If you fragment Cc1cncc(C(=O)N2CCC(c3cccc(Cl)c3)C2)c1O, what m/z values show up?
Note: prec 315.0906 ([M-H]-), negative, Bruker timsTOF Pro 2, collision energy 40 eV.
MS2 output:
STRONG, 30-100%: 151.0513 [C7H7N2O2-]; 108.0458 [C6H6NO-]; 107.0379 | MEDIUM, 5-30%: 315.0919 [C17H16ClN2O2-]; 300.0680 [C16H13ClN2O2-]; 177.0665 [C9H9N2O2-]; 164.0592 [C8H8N2O2-]; 163.0510 [C8H7N2O2-]; 135.0318; 133.0409 [C7H5N2O-] | WEAK, 0-5%: 121.0526
Ion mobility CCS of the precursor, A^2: 177.3
